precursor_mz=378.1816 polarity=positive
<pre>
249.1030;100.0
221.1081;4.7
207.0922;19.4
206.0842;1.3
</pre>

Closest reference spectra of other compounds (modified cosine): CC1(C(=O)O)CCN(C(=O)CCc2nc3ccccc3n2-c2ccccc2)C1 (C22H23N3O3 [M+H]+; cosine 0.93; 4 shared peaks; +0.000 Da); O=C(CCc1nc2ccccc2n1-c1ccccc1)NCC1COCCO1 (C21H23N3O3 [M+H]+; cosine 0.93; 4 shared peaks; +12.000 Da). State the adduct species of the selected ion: [M+H]+. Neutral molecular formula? C22H23N3O3. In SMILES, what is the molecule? O=C(O)C1CCCN(C(=O)CCc2nc3ccccc3n2-c2ccccc2)C1. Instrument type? Bruker timsTOF Pro 2. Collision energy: 40 eV. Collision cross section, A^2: 190.8.
